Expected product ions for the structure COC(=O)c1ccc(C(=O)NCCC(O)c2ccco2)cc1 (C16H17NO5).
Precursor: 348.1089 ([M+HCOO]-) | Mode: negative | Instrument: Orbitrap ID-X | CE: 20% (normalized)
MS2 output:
mass: [44.9976,178.0500,234.0760,302.1021]
ab: [19,31,3,100]
